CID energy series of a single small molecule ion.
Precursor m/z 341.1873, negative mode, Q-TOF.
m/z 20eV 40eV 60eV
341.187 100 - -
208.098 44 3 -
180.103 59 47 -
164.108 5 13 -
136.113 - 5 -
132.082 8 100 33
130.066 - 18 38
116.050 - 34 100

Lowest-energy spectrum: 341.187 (C20H25N2O3-) on top. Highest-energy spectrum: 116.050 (C8H6N-) on top.
Adduct	[M-H]-
Fragments	208.098 C11H14NO3-, 180.103 C10H14NO2-, 164.108 C10H14NO-, 132.082 C9H10N-, 130.066 C9H8N-, 116.050 C8H6N-
Formula	C20H26N2O3
Smiles	CC1Cc2ccccc2N1C(=O)CN1C(C(=O)O)CC2CCCCC21
